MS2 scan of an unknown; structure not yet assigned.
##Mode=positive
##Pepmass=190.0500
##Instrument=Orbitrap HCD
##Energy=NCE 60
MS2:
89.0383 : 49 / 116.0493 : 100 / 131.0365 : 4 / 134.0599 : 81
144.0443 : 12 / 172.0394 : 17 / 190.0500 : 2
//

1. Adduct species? [M+H]+
2. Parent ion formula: C10H8NO3+
3. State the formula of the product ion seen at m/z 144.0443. C9H6NO+
4. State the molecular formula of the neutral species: C10H7NO3
5. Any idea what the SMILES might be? O=C(O)c1ccc2cccnc2c1O
